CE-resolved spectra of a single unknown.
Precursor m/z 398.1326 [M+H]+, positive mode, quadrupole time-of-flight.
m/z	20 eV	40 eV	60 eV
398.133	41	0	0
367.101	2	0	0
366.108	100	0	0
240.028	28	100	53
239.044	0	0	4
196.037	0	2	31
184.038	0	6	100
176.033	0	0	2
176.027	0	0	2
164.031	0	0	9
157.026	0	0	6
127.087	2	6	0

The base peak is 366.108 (C17H15F3N3O3+) when the collision energy is low and 184.038 (C9H5F3N+) when it is high.
fragments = 366.108 C17H15F3N3O3+; 240.028 C11H5F3NO2+; 196.037 C10H5F3N+; 184.038 C9H5F3N+
formula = C18H18F3N3O4
smiles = COC(=O)N1CCN(C(=O)c2cc3ccc(C(F)(F)F)cc3[nH]c2=O)CC1C
